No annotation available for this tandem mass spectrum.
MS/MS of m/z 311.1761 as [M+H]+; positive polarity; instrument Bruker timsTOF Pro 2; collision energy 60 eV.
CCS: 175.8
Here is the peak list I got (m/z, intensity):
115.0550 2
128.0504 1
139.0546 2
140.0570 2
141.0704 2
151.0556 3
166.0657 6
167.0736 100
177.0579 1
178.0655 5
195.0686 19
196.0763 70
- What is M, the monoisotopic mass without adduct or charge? 310.1681
- Which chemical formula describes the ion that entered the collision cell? C19H23N2O2+
- What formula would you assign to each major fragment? 196.0763 C13H10NO+; 195.0686 C13H9NO+; 178.0655 C13H8N+; 167.0736 C12H9N+; 166.0657 C12H8N+
- Ion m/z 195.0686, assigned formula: C13H9NO+
- Proposed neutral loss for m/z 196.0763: C6H13NO
- Elemental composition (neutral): C19H22N2O2
- RDBE: 10
- Functional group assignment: amide, aniline nitrogen, benzene ring
- Structure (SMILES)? O=C(NCCC1CCCO1)c1ccccc1Nc1ccccc1
